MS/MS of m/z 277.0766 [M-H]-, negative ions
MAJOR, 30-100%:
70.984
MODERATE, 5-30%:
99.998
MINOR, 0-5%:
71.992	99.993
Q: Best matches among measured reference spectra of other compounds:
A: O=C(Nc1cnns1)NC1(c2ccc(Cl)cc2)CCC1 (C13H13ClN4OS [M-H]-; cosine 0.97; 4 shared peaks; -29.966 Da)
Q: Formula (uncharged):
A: C12H14N4O2S
Q: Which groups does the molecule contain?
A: alcohol; urea; benzene ring
Q: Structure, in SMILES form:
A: O=C(Nc1cnns1)NC(CO)Cc1ccccc1
Q: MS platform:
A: Bruker timsTOF Pro 2
Q: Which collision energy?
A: 60 eV
Q: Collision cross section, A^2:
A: 162.4
